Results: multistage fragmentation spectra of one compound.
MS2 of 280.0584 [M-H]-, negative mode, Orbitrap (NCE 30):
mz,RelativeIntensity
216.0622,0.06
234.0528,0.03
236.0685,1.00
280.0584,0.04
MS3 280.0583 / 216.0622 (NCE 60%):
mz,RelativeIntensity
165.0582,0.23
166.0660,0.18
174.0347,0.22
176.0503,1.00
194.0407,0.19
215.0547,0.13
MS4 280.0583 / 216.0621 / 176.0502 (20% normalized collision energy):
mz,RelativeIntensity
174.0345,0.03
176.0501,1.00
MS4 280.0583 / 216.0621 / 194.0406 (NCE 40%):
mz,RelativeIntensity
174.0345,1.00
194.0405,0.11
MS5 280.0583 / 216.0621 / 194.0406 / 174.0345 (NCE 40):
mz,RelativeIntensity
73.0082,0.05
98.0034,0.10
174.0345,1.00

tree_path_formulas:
C14H9F3NO2-, minus CHFO2 gives C13H8F2N-, minus F2H2 gives C13H6N-
C14H9F3NO2-, minus CHFO2 gives C13H8F2N-, minus FH3 gives C13H5FN-, minus FH gives C13H4N-
FORMULA	C14H10F3NO2
NAME	flufenamic acid
SMILES	O=C(O)c1ccccc1Nc1cccc(C(F)(F)F)c1
